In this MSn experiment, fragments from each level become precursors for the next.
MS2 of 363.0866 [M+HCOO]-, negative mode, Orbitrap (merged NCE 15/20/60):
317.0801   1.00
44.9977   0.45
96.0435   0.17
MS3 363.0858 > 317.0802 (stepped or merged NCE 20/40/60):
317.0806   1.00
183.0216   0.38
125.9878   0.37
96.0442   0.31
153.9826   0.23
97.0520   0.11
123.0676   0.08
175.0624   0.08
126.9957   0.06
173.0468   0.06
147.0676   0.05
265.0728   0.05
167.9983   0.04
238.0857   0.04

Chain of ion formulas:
C16H16ClN4O4- -(CH2O2)-> C15H14ClN4O2-
Q: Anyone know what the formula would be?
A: C15H15ClN4O2
Q: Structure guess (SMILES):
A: COc1ccc(-c2ccc(CNc3n[nH]c(C)n3)o2)cc1Cl
